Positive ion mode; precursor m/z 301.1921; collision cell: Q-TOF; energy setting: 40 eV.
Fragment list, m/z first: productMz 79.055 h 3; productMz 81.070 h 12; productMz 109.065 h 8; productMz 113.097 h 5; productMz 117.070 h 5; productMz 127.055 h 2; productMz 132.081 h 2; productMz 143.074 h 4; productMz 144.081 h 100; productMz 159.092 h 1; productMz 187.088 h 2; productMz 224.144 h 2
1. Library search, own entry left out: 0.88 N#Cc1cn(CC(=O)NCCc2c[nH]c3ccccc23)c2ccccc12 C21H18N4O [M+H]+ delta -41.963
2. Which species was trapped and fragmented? [M+H]+
3. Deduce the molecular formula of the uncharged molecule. C18H24N2O2
4. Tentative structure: COC1(C(=O)NCCc2c[nH]c3ccccc23)CCCCC1
